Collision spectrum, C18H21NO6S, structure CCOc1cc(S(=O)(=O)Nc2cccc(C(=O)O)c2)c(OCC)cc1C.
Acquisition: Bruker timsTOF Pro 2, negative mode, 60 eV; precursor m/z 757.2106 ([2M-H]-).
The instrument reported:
{(212.0721, 6.2%);(243.0692, 3.1%) [C11H15O4S-];(256.0620, 2.4%);(276.0326, 7.7%) [C13H10NO4S-];(290.0491, 2.6%) [C14H12NO4S-];(320.0232, 8.7%) [C14H10NO6S-];(350.0696, 5.9%) [C16H16NO6S-];(378.1015, 100.0%) [C18H20NO6S-]}
Ion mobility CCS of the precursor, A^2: 259.2
